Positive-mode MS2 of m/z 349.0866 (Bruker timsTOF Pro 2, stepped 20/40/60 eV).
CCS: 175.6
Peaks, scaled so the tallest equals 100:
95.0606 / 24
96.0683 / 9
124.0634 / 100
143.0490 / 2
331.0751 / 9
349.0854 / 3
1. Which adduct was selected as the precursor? [M+H]+
2. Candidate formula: C16H16N2O5S
3. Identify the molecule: 7-[(2-hydroxy-6-methylpyridin-3-yl)sulfamoyl]-2,3-dihydro-1H-indene-5-carboxylic acid
4. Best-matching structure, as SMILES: Cc1ccc(NS(=O)(=O)c2cc(C(=O)O)cc3c2CCC3)c(O)n1
